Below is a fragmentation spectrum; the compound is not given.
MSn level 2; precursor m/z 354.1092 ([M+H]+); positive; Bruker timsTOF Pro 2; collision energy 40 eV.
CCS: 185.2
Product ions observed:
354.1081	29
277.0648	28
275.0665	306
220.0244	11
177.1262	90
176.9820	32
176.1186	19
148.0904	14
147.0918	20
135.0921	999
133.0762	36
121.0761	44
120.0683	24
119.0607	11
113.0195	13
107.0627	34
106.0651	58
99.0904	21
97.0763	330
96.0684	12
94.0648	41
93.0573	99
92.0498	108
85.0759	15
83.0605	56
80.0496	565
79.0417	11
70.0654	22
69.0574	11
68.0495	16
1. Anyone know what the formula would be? C16H17F2N3O2S
2. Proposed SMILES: O=S(=O)(c1ccc(F)c(F)c1)N1CCN(Cc2ccncc2)CC1
